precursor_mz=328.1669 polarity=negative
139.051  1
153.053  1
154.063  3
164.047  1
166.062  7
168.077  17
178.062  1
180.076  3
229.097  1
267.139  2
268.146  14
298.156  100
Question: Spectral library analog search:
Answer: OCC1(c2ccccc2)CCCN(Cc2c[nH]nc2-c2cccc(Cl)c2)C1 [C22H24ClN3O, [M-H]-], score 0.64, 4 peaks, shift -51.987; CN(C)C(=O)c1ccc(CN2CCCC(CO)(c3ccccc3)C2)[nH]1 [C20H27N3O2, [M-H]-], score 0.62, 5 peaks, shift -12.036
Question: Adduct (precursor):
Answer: [M-H]-
Question: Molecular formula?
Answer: C18H23N3O3
Question: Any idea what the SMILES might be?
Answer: COCc1nc(O)cc(N2CCC(CO)(c3ccccc3)CC2)n1
Question: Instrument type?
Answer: Bruker timsTOF Pro 2
Question: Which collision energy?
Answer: 40 eV
Question: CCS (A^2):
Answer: 188.6
